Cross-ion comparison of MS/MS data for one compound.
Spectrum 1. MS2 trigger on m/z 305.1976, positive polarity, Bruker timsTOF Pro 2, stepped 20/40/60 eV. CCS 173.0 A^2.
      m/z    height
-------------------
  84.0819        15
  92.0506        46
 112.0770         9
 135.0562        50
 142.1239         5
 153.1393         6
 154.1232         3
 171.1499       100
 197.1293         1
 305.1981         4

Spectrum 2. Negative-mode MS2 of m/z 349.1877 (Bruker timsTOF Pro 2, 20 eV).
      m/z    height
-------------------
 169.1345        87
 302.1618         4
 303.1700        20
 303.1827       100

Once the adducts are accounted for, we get 304.1903 from 305.1976 as [M+H]+; 304.1895 from 349.1877 as [M+HCOO]-.
Formula: C16H24N4O2
Fragments: from the [M+HCOO]- precursor, 303.1827 C16H23N4O2-, 169.1345 C9H17N2O-
Smiles: CCCNC(=O)C1CCCN(C(=O)NCc2ccccn2)C1
